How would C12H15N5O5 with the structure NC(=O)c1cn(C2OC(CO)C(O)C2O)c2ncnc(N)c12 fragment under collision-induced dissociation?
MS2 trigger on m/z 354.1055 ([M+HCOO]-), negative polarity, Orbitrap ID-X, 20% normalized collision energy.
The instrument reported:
176.057:1000
308.099:514
